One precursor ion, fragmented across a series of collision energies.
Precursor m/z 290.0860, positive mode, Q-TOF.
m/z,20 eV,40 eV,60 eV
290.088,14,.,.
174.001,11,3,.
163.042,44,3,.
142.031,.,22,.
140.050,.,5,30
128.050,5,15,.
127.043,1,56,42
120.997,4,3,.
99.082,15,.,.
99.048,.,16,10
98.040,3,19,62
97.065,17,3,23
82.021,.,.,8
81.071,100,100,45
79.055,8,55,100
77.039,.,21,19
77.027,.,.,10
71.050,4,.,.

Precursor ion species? [M+H]+
Assign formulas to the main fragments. 174.001 C9H4NOS+; 163.042 C6H11O3S+; 142.031 C6H8NOS+; 128.050 C6H7FNO+; 99.082 C6H11O+; 99.048 C5H6FN+; 98.040 C5H5FN+; 97.065 C6H9O+
Which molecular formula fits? C12H16FNO4S
Structure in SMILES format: O=S(=O)(CC1CCCCO1)Nc1cc(O)cc(F)c1
